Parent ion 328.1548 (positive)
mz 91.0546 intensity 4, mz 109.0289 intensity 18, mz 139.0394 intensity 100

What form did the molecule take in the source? [M+H]+. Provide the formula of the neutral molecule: C19H21NO4. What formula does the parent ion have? C19H22NO4+. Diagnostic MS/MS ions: 91.0546 = benzyl/tropylium. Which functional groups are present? amide; benzene ring. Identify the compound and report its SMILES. c1cccc2c1CCC2CN(C)C(=O)COc1c(C)occc1=O. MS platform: Bruker timsTOF Pro 2. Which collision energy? 60 eV. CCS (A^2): 168.2.
